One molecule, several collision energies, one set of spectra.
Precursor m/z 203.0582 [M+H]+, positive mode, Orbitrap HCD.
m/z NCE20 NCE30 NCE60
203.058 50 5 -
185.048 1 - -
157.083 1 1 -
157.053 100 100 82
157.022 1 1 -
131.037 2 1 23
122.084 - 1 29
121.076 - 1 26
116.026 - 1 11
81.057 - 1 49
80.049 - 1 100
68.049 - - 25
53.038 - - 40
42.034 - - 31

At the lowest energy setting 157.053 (C7H10ClN2+) is the base peak; at the highest, 80.049 (C5H6N+) is.
FRAGMENTS: 157.053 C7H10ClN2+, 131.037 C5H8ClN2+, 122.084 C7H10N2+, 121.076 C7H9N2+, 80.049 C5H6N+
FORMULA: C8H11ClN2O2
NAME: 2-(4-chloro-3,5-dimethyl-1H-pyrazol-1-yl)propanoic acid
SMILES: c1(Cl)c(C)nn(C(C)C(=O)O)c1C
